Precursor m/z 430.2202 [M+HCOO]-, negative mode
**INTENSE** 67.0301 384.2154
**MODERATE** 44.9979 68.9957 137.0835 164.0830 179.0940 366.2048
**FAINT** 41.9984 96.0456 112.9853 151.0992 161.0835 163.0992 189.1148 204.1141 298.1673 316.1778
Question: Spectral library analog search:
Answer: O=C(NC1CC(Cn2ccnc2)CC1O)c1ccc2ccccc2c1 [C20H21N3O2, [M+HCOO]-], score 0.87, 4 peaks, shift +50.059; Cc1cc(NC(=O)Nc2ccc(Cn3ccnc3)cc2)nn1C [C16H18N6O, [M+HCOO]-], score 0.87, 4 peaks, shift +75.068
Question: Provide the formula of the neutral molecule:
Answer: C19H27N7O2
Question: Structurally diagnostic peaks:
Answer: 41.9984 = cyanate
Question: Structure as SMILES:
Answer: OC1CC(CNC(=O)C2CC(n3ccnc3)C2)N(c2cc(N(C)C)ncn2)C1
Question: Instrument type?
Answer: Orbitrap ID-X, MSn scans merged into one pseudo-MS2
Question: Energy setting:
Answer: NCE 15/20/40/60 merged
